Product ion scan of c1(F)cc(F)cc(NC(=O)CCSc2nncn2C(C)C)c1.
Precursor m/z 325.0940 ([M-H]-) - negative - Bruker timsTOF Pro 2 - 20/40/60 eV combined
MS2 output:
s, > 30 % | 142.0446 [C5H8N3S-]
m, 5–30 % | 98.9901; 99.9979 [C2H2N3S-]; 110.0730; 325.0947 [C14H15F2N4OS-]
Collision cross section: 176.8
